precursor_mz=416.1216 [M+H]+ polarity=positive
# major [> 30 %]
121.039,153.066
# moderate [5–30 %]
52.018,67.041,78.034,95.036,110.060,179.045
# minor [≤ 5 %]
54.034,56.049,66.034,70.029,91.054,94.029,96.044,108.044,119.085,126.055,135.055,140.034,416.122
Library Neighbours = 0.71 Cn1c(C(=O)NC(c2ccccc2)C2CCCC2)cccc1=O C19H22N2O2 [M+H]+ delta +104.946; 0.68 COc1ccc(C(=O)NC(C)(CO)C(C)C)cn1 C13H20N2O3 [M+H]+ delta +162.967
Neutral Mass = 415.1144
Formula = C21H16F3N3O3
Name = S1P1 Agonist III
Smiles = c1ccccc1-c1ccc(NC(=O)NC(=O)c2cnccc2OC)cc1C(F)(F)F
Instrument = Orbitrap ID-X, MSn scans merged into one pseudo-MS2
Collision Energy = merged NCE 20/30/40/60
